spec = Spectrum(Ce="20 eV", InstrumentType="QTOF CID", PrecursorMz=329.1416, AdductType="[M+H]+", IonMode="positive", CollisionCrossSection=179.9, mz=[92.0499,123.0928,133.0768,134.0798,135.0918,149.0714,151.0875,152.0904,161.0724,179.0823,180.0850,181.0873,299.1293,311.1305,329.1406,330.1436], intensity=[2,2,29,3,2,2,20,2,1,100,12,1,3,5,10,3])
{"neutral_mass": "328.1336", "precursor_ion": "C17H18FN4O2+", "fragments": "311.1305 C17H16FN4O+, 179.0823 C9H11N2O2+", "neutral_losses": "H2O (water) to 311.1305", "formula": "C17H17FN4O2", "rdbe": "11", "smiles": "C1(c2nn(C)cc2C(=O)NCc2cc(C#N)ccc2F)CCOC1", "name": "N-[(5-cyano-2-fluorophenyl)methyl]-1-methyl-3-(oxolan-3-yl)-1H-pyrazole-4-carboxamide"}
